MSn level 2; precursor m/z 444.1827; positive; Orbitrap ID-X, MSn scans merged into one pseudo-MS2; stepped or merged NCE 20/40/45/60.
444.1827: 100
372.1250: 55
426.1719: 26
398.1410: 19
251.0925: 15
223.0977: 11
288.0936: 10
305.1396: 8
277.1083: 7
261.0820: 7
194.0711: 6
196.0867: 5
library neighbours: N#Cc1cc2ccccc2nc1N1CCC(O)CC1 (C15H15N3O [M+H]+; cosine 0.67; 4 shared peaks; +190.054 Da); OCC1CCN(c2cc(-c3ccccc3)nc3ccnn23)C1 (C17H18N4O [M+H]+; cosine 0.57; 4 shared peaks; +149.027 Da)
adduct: [M+H]+
neutral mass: 443.1758
candidate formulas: C25H22FN5O2 (-0.7 ppm), C13H31ClN9O2PS (+1.5 ppm), C16H30FN3O8S (+3.7 ppm); 85 CHNOPSFCl formulas within 5 ppm
formula: C25H22FN5O2
fragments: 426.1719 C25H21FN5O+, 398.1410 C23H17FN5O+, 372.1250 C21H15FN5O+, 305.1396 C18H17N4O+, 288.0936 C18H11FN3+, 277.1083 C16H13N4O+, 251.0925 C14H11N4O+, 223.0977 C13H11N4+
smiles: C1CC(O)CCN1c1nccc2c(-c3ccc4c(c3)CC(=O)N4)c(-c3ccc(F)cc3)nn12
